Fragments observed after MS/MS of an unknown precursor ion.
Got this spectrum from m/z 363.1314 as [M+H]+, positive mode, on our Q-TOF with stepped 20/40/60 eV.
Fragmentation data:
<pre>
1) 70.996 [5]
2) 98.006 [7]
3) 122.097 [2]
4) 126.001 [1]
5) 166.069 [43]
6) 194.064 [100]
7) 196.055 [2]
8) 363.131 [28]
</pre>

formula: C17H22N4OS2
smiles: c1(C2CCCC2)nc(C)c(C(=O)N2CCN(c3nccs3)CC2)s1
